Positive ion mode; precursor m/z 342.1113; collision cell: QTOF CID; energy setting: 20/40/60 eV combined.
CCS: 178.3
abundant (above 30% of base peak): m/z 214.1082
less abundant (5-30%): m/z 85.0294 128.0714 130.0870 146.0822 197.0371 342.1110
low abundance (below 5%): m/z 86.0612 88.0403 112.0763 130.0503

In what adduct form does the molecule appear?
[M+H]+
What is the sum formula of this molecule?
C16H20ClNO5
Output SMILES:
O=C(O)CC1CN(C(=O)CCCOc2ccccc2Cl)CCO1
